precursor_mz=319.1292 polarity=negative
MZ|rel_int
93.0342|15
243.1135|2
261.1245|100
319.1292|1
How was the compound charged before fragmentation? [M-H]-
Best-fit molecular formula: C16H20N2O5
Identify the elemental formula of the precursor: C16H19N2O5-
Write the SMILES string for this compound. NC(=O)C1CCCC(NC(=O)c2ccc(OCC(=O)O)cc2)C1
Instrument: Orbitrap ID-X
Which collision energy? NCE 30%
